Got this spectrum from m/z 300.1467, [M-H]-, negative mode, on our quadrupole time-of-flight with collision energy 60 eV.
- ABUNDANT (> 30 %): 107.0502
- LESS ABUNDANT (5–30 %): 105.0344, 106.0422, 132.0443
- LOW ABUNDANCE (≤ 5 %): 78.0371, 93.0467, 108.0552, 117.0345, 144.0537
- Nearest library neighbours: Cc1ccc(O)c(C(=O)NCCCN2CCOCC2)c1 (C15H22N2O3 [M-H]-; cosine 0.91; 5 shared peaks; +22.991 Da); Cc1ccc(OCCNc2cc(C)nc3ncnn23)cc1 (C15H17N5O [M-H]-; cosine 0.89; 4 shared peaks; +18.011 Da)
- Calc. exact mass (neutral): 301.1539
- Formulas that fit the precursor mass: C15H19N5O2 (+0.3 ppm), C9H21F2N5O4 (-7.3 ppm), C10H25FN3O4P (-8.9 ppm); 23 CHNOPSFCl formulas within 10 ppm
- So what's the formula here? C15H19N5O2
- What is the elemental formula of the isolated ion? C15H18N5O2-
- Fragment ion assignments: 132.0443 C8H6NO-; 117.0345 C8H5O-; 107.0502 C7H7O-; 106.0422 C5H4N3-; 105.0344 C7H5O-
- Substructure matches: amide; tertiary amine; benzene ring
- 2D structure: Cc1ccc2c(c1)CN(Cc1cn(CC(N)=O)nn1)CCO2
